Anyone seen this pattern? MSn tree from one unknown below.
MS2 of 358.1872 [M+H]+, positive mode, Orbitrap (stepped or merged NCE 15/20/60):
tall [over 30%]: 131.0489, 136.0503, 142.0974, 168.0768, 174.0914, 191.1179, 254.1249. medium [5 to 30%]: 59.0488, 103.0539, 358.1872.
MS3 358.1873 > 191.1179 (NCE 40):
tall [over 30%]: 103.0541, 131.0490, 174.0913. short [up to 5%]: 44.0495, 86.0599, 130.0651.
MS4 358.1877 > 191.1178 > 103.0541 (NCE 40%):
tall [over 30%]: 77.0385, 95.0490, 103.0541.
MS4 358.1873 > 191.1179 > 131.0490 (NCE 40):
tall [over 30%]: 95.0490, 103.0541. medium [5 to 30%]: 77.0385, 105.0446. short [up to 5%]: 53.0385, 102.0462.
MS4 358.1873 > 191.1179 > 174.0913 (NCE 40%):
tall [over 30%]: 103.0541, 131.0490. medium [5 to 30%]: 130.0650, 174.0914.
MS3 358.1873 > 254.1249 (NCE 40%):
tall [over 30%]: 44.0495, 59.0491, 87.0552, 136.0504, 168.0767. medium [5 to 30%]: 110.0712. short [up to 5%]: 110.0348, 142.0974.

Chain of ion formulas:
C18H24N5O3+ -(C7H9N3O2)-> C11H15N2O+ -(C3H8N2O)-> C8H7+
C18H24N5O3+ -(C7H9N3O2)-> C11H15N2O+ -(C2H8N2)-> C9H7O+
C18H24N5O3+ -(C7H9N3O2)-> C11H15N2O+ -(H3N)-> C11H12NO+
C18H24N5O3+ -(C8H8)-> C10H16N5O3+
Top-ranked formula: C18H23N5O3
2D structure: COCCn1ccc(NC(=O)N2CCNC(=O)CC2c2ccccc2)n1
